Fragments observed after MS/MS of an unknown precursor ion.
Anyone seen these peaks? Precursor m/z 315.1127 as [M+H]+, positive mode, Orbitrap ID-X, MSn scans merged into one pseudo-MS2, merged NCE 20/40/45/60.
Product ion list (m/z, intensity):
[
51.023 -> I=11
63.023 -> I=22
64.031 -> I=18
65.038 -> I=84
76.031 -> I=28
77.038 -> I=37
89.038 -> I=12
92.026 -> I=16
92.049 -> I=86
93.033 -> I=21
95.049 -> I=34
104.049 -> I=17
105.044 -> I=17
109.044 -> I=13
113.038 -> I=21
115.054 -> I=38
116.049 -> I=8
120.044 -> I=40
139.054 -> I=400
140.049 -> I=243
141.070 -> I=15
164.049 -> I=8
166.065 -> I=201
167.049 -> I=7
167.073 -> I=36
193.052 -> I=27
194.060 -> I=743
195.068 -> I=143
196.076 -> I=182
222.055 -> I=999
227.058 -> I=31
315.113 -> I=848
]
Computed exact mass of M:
314.1055
Best-matching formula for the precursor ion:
C20H15N2O2+
Identify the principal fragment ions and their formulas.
222.055 C14H8NO2+; 194.060 C13H8NO+; 166.065 C12H8N+
Q: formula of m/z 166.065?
C12H8N+
Neutral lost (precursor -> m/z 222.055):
C6H7N
Informative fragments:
77.038 = phenyl
Give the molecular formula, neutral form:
C20H14N2O2
What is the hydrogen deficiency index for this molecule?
15
Substructures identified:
amide, benzene ring
Proposed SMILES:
O=C(Nc1ccccc1)c1ccc(-c2nc3ccccc3o2)cc1
